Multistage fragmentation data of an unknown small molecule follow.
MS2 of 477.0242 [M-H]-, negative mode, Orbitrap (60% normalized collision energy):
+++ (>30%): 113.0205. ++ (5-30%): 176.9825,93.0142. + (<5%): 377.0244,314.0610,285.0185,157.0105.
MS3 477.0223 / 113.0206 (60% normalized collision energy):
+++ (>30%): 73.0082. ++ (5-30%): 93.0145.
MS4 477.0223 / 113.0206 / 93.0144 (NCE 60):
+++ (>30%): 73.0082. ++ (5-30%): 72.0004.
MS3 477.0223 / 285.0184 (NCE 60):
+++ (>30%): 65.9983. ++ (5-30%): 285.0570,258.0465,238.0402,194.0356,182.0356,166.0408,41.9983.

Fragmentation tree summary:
C20H12ClF2N4O4S-, minus C14H9ClN4O4S gives C6H3F2-, minus FH gives C6H2F-
C20H12ClF2N4O4S-, minus C7H6F2O2S gives C13H6ClN4O2-
Formula: C20H13ClF2N4O4S
Name: PI3K/mTOR Inhibitor-2
Smiles: COc1ncc(-c2ccc3ncc(Cl)c(=O)n3c2)cc1NS(=O)(=O)c1ccc(F)cc1F
